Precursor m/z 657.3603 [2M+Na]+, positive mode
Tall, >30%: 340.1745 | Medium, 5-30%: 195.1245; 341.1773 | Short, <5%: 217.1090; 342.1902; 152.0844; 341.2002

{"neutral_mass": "317.1852", "formula": "C16H23N5O2", "fragments": "340.1745 C16H23N5NaO2+, 217.1090 C11H13N4O+, 195.1245 C9H15N4O+", "groups": "methoxy, tertiary amine, pyrrolidine", "smiles": "COC1CC(c2nc(C)n[nH]2)N(Cc2noc3c2CCCC3)C1", "instrument": "Bruker timsTOF Pro 2", "collision_energy": "40 eV", "ccs": "252.4"}
